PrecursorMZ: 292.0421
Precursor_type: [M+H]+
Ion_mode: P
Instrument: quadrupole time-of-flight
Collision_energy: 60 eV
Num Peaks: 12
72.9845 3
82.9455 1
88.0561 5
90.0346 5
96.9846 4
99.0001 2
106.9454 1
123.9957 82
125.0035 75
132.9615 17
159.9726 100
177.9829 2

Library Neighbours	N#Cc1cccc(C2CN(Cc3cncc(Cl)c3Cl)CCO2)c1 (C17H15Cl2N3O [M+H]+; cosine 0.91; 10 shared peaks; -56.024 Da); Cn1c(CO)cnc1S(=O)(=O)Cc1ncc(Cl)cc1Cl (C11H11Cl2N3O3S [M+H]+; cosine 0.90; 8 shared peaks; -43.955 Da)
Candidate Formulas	C11H12Cl2FN3O (+2.3 ppm), C11H14ClNO4S (+5.6 ppm), C12H4F3N5O (-6.8 ppm), C7H16ClFN3O2PS (-8.6 ppm); 57 CHNOPSFCl formulas within 10 ppm
Formula	C11H12Cl2FN3O
Groups	amide; tertiary amine; pyridine; pyrrolidine; aryl chloride
Name	(2S,4R)-1-[(3,5-dichloropyridin-2-yl)methyl]-4-fluoropyrrolidine-2-carboxamide
Smiles	NC(=O)C1CC(F)CN1Cc1ncc(Cl)cc1Cl
